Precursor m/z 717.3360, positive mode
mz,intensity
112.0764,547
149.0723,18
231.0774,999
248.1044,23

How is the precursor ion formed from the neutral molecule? [2M+H]+. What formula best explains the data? C18H22N4O4. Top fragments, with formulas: 231.0774 C12H11N2O3+; 112.0764 C6H10NO+. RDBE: 10. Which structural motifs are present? amide, lactam, benzene ring. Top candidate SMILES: CCc1nc(COc2ccc(C(=O)NC3CCN(C)C(=O)C3)cc2)no1. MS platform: Bruker timsTOF Pro 2. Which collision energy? 60 eV. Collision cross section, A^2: 259.8.
